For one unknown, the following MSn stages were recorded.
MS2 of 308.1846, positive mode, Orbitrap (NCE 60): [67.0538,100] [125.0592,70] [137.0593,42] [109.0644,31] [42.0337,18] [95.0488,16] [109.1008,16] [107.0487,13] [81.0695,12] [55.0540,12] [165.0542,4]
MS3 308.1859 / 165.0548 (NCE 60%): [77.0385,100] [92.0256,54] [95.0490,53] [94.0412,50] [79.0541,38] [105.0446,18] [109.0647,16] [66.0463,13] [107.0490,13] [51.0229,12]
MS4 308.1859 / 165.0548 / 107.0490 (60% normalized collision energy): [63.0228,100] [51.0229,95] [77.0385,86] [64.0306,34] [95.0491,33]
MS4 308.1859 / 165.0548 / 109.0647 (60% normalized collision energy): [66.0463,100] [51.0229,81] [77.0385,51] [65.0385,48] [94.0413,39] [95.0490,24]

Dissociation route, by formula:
C17H26NO4+, minus C8H17NO gives C9H9O3+, minus C2H2O2 gives C7H7O+
C17H26NO4+, minus C8H17NO gives C9H9O3+, minus C2O2 gives C7H9O+
Which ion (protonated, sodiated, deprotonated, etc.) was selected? [M+H]+. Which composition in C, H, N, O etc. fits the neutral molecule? C17H25NO4. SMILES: C(Oc1cccc(OC)c1)C(=O)NCC(O)C1CCCCC1.
